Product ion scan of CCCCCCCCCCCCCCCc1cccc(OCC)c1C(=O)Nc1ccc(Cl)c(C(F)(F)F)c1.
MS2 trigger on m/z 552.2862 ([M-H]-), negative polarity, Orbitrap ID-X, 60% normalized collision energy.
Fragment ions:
106.0422:2 193.9985:100[C7H4ClF3N-] 199.9711:4[C8HClF2NO-] 219.9777:8[C8H2ClF3NO-] 303.2681:28[C21H35O-] 524.2551:2[C29H38ClF3NO2-]
